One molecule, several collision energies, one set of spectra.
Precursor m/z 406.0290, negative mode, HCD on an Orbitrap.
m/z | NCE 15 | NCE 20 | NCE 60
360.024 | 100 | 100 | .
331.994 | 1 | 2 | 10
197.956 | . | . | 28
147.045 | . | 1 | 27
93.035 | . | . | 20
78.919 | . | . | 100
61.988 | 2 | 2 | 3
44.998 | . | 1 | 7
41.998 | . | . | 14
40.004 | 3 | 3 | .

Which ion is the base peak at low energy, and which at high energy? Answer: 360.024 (C17H15BrNO3-) and 78.919 (Br-), respectively.
Question: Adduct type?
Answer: [M+HCOO]-
Question: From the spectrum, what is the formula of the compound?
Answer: C17H16BrNO3
Question: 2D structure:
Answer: O=C(NCC1(O)CCOc2ccccc21)c1cccc(Br)c1
